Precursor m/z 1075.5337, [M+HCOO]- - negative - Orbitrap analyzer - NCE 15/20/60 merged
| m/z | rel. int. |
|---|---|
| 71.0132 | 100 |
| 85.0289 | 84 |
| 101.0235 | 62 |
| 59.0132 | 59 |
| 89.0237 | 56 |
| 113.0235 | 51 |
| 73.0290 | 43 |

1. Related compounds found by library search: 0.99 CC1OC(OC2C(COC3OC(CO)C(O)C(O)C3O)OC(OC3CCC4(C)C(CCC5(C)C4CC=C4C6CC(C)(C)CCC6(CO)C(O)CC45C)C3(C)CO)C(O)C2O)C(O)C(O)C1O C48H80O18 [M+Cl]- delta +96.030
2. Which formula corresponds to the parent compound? C51H82O21
3. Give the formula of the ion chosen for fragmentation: C52H83O23-
4. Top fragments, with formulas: 85.0289 C4H5O2-, 71.0132 C3H3O2-, 59.0132 C2H3O2-
5. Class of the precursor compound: Steroids and steroid derivatives / Steroidal glycosides
6. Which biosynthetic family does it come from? Terpenoids / Steroids / Furostane steroids
7. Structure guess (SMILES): CC1=C(CCC(C)COC2OC(CO)C(O)C(O)C2O)OC2CC3C4CC=C5CC(OC6OC(CO)C(OC7OC(C)C(O)C(O)C7O)C(O)C6OC6OC(C)C(O)C(O)C6O)CCC5(C)C4CCC3(C)C12
8. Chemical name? Pseudoprotodioscin
